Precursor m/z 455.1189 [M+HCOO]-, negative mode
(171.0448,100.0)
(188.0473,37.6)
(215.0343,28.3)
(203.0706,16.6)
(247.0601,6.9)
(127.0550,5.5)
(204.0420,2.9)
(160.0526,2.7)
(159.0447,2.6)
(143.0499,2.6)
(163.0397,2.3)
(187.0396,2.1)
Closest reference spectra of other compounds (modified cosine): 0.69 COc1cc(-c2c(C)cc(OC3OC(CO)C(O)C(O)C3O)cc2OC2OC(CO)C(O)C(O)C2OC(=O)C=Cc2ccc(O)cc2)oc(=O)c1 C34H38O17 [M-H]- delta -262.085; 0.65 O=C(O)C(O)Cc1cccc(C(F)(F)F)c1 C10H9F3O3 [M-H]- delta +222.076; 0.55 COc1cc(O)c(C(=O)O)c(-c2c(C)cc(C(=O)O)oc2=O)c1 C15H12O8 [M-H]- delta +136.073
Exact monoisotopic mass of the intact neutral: 410.1213
Based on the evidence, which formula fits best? C19H22O10
Natural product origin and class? Polyketides / Cyclic polyketides / 2-pyrone derivatives
Name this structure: Aloenin
2D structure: O1C(CO)C(O)C(O)C(O)C1Oc1cc(O)cc(C)c1-c1cc(OC)cc(=O)o1
From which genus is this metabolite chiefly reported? Aloe
Instrument: Orbitrap ID-X
Energy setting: 60% (normalized)
